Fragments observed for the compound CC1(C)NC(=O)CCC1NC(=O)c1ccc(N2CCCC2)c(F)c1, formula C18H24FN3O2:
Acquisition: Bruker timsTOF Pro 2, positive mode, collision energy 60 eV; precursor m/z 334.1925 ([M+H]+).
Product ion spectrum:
ProductMz, intensity, ion
109.045, 14, C7H6F+
116.051, 11, 
122.040, 46, C7H5FN+
135.048, 7, C8H6FN+
136.057, 8, C8H7FN+
144.081, 9, 
164.088, 100, C10H11FN+
192.083, 70, C11H11FNO+
Ion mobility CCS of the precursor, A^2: 186.1
